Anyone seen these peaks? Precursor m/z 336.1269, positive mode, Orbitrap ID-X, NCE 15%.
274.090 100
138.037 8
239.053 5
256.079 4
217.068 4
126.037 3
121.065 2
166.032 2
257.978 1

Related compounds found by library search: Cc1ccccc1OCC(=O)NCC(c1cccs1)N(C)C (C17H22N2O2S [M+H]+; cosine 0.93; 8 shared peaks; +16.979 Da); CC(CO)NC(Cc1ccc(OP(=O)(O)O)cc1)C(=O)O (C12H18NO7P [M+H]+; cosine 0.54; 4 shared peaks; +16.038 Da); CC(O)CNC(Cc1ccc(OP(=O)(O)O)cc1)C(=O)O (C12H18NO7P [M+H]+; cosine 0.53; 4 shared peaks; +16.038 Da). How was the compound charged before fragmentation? [M+H]+. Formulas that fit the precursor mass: C7H17ClF3N9O (-0.1 ppm), C17H19ClFN3O (-1.3 ppm), C17H21NO4S (+1.5 ppm); 27 CHNOPSFCl formulas within 5 ppm. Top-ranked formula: C17H21NO4S. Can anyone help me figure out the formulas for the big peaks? 274.090 C15H16NO2S+, 256.079 C15H14NOS+, 138.037 C7H8NS+, 126.037 C6H8NS+. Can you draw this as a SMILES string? c1cccc(OCC(=O)NCC(OCCO)c2ccsc2)c1C.
